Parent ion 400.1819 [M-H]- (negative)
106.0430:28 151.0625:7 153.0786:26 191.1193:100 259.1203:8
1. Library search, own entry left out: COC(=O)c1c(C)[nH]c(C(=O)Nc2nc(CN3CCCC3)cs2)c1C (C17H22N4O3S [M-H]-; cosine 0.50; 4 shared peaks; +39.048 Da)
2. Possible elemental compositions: C20H27N5O2S (+1.6 ppm), C20H24FN5O3 (+7.1 ppm), C19H26F3N3O3 (-8.6 ppm); 84 CHNOPSFCl formulas within 10 ppm
3. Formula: C20H27N5O2S
4. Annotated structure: O=C(Nc1nnc(C2CCCCC2)s1)N1CCN(Cc2cccc(O)c2)CC1
5. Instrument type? Bruker timsTOF Pro 2
6. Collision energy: 60 eV
7. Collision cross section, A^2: 201.0
